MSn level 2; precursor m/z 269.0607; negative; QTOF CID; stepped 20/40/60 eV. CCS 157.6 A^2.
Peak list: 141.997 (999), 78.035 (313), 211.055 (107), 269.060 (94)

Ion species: [M-H]-. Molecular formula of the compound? C11H14N2O4S. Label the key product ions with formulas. 211.055 C9H11N2O2S-; 141.997 C5H4NO2S-; 78.035 C5H4N-. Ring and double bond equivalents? 6. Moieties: carboxylic acid, sulfonamide, pyridine. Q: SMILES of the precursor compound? O=C(O)CN(CC1CC1)S(=O)(=O)c1cccnc1. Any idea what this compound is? 2-[N-(cyclopropylmethyl)pyridine-3-sulfonamido]acetic acid.
